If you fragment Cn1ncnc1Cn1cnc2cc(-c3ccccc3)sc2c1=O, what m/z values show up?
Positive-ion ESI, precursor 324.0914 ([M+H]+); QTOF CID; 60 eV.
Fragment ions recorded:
69.045 8
96.056 100 C4H6N3+
115.054 3
140.050 9
171.027 4
212.016 2 C12H6NOS+
